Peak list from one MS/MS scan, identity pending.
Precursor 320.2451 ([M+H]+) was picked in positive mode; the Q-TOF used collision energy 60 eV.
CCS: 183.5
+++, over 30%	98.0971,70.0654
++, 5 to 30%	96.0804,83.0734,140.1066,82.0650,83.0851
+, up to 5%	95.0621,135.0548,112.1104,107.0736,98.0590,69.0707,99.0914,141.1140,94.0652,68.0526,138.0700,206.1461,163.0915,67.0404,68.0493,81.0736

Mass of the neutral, [M+H]+ basis: 320.2451 - 1.0073 = 319.2378 Da
Exam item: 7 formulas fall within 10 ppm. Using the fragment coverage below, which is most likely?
C14H30FN5O2 -1.7 ppm, 95%
C17H29N5O +1.9 ppm, 97%
C15H34N3O2P -3.3 ppm, 95%
C14H33N5OS -8.6 ppm, 96%
Final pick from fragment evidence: C17H29N5O, at +1.9 ppm, RDBE 6.
Fragment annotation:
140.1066 C8H14NO+, loss of C9H16N4
135.0548 C7H7N2O+, loss of C10H23N3
98.0971 C6H12N+, loss of C11H18N4O
96.0804 C6H10N+, loss of C11H20N4O
95.0621 C5H7N2+, loss of C12H23N3O
83.0851 C6H11+, loss of C11H19N5O
83.0734 C5H9N+, loss of C12H21N4O
82.0650 C5H8N+, loss of C12H22N4O
70.0654 C4H8N+, loss of C13H22N4O
Structural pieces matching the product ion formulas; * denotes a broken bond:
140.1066 *C(=O)C1CCN(C)C(C)C1
98.0971 *C1CCN(C)CC1
96.0804 *C1CCN(C)CC1
83.0734 *C1CCN(*)CC1
Note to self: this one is CC1CC(C(=O)Nc2ccn(C3CCN(C)CC3)n2)CCN1C, C17H29N5O.
